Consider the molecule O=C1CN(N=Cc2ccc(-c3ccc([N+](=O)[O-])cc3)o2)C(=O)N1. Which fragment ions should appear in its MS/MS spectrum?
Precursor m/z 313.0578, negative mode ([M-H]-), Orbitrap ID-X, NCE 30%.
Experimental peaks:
strong (>30%): 41.9981 [CNO-] 155.0259
medium (5-30%): 129.0103 [C7HN2O-] 200.0346 214.0504 228.0408 245.0572
